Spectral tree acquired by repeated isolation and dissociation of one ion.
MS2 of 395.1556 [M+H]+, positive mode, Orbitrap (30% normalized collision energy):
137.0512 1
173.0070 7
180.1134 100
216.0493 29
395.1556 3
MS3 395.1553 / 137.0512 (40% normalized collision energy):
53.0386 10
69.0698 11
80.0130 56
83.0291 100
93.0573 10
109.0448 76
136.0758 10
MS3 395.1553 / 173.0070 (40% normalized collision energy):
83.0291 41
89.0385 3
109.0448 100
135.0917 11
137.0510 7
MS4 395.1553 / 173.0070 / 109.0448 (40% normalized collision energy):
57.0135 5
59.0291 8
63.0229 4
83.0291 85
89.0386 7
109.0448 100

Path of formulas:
C18H24FN4O3S+, minus C11H18N4O gives C7H6FO2S+, minus O2S gives C7H6F+
Q: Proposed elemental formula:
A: C18H23FN4O3S
Q: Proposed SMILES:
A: Cc1cc(S(=O)(=O)NCCOc2cc(N3CCCCC3)ncn2)ccc1F
